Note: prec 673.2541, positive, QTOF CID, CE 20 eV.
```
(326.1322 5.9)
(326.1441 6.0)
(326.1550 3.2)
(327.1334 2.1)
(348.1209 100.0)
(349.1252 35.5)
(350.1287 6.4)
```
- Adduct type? [2M+Na]+
- Monoisotopic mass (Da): 325.1314
- Formula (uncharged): C19H19NO4
- Peak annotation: 348.1209 C19H19NNaO4+
